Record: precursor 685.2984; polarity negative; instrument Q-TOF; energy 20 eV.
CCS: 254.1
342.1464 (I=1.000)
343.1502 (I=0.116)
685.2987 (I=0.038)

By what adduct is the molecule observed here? [2M-H]-
Neutral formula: C18H21N3O4
Assigned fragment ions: 342.1464 C18H20N3O4-
